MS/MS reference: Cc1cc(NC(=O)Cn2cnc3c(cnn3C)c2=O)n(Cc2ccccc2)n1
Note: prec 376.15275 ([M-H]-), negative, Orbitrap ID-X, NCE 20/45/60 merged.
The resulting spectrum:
41.99812;0.03 "CNO-"
79.02968;0.08 "C4H3N2-"
134.02281;0.02
149.04650;1.00 "C6H5N4O-"
163.06220;0.21 "C7H7N4O-"
376.15262;0.80 "C19H18N7O2-"
